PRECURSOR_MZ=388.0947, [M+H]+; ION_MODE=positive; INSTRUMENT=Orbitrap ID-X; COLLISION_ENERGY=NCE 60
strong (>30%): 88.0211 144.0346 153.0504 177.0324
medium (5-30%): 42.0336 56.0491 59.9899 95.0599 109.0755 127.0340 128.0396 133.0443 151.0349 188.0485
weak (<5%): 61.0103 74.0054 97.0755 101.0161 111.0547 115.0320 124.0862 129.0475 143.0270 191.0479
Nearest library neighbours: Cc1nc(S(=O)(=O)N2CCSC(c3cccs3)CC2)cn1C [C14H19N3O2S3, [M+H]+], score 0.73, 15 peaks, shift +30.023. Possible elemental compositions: C12H19ClF5NO5 (+0.6 ppm), C12H22ClN3O7S (+1.9 ppm), C16H19F2N3O2S2 (-3.2 ppm), C10H18FN5O8S (+3.6 ppm), C10H19ClFN7O4S (-4.5 ppm); 83 CHNOPSFCl formulas within 5 ppm. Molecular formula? C16H19F2N3O2S2. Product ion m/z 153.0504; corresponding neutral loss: C7H13N3O2S2. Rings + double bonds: 8. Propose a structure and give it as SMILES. Cc1nc(S(=O)(=O)N2CCSC(c3cc(F)ccc3F)CC2)cn1C.
